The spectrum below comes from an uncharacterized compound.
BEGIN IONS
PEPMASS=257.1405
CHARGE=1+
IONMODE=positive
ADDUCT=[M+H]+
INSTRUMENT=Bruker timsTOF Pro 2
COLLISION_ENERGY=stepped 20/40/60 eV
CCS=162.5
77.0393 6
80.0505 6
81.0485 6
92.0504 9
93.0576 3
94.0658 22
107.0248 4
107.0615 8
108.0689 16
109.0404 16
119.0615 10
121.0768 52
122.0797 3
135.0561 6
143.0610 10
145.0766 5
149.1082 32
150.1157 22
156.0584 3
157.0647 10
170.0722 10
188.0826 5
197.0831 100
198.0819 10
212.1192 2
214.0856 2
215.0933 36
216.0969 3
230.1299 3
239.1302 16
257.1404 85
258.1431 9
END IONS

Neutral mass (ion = [M+H]+): 257.1405 - 1.0073 = 256.1332 Da.
Even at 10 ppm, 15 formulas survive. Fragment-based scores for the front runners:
C11H17FN4O2 -1.3 ppm, 56%
C14H16N4O +3.2 ppm, 93%
C7H13FN10 +9.2 ppm, 81%
Peak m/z 109.0404 is consistent with C5H5N2O+, a subformula of C14H16N4O but not of C7H13FN10.
Fragments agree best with C14H16N4O, which has 9 rings plus double bonds and a +3.2 ppm error.
Assigned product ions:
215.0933 C11H11N4O+, loss of propene (C3H6)
197.0831 C11H9N4+, loss of C3H8O
149.1082 C9H13N2+, loss of C5H4N2O
121.0768 C7H9N2+, loss of C7H8N2O
94.0658 C6H8N+, loss of C8H9N3O
Matched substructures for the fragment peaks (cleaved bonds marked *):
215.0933 *Nc1ccccc1NC(=O)c1ccnnc1
149.1082 *Nc1ccccc1NCCC
121.0768 *CNc1ccccc1N*
Confirmed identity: N-[2-(propylamino)phenyl]pyridazine-4-carboxamide, C14H16N4O, CCCNc1ccccc1NC(=O)c1ccnnc1
